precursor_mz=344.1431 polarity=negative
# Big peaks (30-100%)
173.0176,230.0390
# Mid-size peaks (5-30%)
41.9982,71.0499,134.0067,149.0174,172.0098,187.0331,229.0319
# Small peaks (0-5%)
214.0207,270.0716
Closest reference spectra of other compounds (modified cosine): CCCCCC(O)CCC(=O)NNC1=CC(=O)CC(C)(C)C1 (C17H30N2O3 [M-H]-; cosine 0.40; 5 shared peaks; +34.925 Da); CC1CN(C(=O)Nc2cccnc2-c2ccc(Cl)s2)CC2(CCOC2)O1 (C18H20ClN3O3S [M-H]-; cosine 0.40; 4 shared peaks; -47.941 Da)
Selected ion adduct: [M-H]-
Composition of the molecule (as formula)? C18H23N3O2S
Contained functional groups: ketone, benzene ring, thiazole
2D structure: CCCCOCCCN1CC(=O)C(c2nc3ccccc3s2)=C1N
Name: (Chimeric precursor selection)
Instrument: Orbitrap ID-X
Which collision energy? NCE 60%
